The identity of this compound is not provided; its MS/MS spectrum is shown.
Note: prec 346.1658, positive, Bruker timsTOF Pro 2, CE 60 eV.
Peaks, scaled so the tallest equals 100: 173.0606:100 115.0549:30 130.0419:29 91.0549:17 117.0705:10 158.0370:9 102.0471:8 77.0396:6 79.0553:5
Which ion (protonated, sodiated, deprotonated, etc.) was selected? [M+H]+
What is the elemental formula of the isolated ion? C19H24NO5+
Annotate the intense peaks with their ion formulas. 173.0606 C11H9O2+; 130.0419 C9H6O+; 117.0705 C9H9+; 115.0549 C9H7+; 91.0549 C7H7+
Marker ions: 91.0549 = benzyl/tropylium, 77.0396 = phenyl
Molecular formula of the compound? C19H23NO5
Double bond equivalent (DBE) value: 9
Present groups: ester; amide; alcohol; methoxy; benzene ring; furan
Which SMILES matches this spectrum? C(=O)(OC)C1CC(O)C(CNC(=O)c2coc3ccc(CC)cc23)C1
